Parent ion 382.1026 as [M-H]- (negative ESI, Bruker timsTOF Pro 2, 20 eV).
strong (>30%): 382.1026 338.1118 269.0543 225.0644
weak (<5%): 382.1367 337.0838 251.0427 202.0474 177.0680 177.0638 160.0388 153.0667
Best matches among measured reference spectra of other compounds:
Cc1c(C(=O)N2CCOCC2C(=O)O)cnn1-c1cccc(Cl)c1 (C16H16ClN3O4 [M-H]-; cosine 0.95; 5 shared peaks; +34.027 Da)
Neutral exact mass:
383.1093
Candidate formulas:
C12H22FN5O4S2 (+0.4 ppm), C17H16F3N3O4 (+1.5 ppm), C20H15F6N (-2.6 ppm), C22H22ClNOS (-3.1 ppm), C12H25ClF3N3OS2 (+5.0 ppm); 136 CHNOPSFCl formulas within 10 ppm
Formula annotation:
C17H16F3N3O4
Fragmentation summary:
338.1118 C16H15F3N3O2-, 225.0644 C11H8F3N2-
Identify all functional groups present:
carboxylic acid, amide, benzene ring, morpholine, pyrazole, trifluoromethyl
Can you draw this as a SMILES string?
Cc1c(C(=O)N2CCOCC2C(=O)O)cnn1-c1cccc(C(F)(F)F)c1
